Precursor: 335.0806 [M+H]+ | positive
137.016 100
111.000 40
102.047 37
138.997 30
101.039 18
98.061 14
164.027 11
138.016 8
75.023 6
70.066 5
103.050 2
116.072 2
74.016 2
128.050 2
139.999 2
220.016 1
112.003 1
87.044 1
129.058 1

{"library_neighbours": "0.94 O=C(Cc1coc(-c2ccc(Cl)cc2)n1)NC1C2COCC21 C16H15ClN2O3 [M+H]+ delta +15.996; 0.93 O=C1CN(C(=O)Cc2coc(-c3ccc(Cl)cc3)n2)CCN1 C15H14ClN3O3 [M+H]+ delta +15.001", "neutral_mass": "334.0720", "candidate_formulas": "C11H18ClF3N2O2S (+1.1 ppm), C16H15ClN2O4 (+3.9 ppm), C14H19FO4S2 (+7.3 ppm), C10H15F4N2O4P (+8.3 ppm); 100 CHNOPSFCl formulas within 10 ppm", "formula": "C16H15ClN2O4", "groups": "carboxylic acid; amide; benzene ring; pyrrolidine; aryl chloride", "smiles": "O=C(O)C1CCN(C(=O)Cc2coc(-c3ccc(Cl)cc3)n2)C1", "name": "1-{2-[2-(4-chlorophenyl)-1,3-oxazol-4-yl]acetyl}pyrrolidine-3-carboxylic acid", "instrument": "Bruker timsTOF Pro 2", "collision_energy": "60 eV"}
